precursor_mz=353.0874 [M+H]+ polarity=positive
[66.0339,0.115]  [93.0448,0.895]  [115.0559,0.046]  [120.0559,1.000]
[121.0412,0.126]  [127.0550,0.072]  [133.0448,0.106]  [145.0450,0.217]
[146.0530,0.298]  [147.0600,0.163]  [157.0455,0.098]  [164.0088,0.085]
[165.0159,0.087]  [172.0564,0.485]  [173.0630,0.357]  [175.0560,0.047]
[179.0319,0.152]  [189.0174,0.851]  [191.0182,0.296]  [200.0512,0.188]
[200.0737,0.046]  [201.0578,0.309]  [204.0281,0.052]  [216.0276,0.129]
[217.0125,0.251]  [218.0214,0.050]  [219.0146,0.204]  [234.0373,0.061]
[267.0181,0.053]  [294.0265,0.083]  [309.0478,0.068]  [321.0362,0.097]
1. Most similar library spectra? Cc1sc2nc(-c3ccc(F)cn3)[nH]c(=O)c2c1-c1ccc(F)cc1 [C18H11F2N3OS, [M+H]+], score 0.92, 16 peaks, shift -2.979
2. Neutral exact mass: 352.0794
3. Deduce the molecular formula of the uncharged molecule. C18H13FN4OS
4. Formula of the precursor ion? C18H14FN4OS+
5. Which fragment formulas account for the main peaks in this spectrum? 321.0362 C17H8FN3OS+; 93.0448 C5H5N2+
6. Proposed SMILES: Cc1sc2nc(Cc3ccncn3)[nH]c(=O)c2c1-c1ccc(F)cc1
7. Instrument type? Bruker timsTOF Pro 2
8. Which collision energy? 60 eV
9. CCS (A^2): 179.6
